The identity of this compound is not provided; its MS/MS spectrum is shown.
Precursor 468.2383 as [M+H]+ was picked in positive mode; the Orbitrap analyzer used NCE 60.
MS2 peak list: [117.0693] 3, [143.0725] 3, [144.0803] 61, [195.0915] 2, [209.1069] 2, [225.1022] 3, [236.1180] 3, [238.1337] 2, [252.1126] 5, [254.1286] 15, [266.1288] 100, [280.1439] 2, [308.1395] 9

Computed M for [M+H]+: 468.2383 - 1.0073 = 467.2310
Formula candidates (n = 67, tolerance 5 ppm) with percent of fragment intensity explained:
C25H35F2NO3S +1.0 ppm, 99%
C28H29N5O2 -2.4 ppm, 100%
C19H31FN9O2P -2.6 ppm, 100%
C20H31ClFN9O -3.0 ppm, 100%
Parsimony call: C28H29N5O2 (-2.4 ppm, RDBE 17) beats C19H31FN9O2P, which covers the fragments equally but needs more heteroatom kinds.
Annotated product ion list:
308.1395 C18H18N3O2+, loss of C10H12N2
266.1288 C16H16N3O+, loss of C12H14N2O
254.1286 C15H16N3O+, loss of C13H14N2O
252.1126 C15H14N3O+, loss of C13H16N2O
144.0803 C10H10N+, loss of C18H20N4O2
Fragment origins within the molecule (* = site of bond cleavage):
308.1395 *C(=O)CCc1c(OC)nc2c(c(C)nn2-c2ccccc2)c1C
266.1288 *Cc1c(OC)nc2c(c(C)nn2-c2ccccc2)c1C
254.1286 *c1c(OC)nc2c(c(C)nn2-c2ccccc2)c1C
252.1126 *c1c(OC)nc2c(c(C)nn2-c2ccccc2)c1C
Name: N-[2-(1H-INDOL-3-YL)ETHYL]-3-{6-METHOXY-3,4-DIMETHYL-1-PHENYL-1H-PYRAZOLO[3,4-B]PYRIDIN-5-YL}PROPANAMIDE; Formula: C28H29N5O2; SMILES: COc1nc2c(c(C)nn2-c2ccccc2)c(C)c1CCC(=O)NCCc1c[nH]c2ccccc12
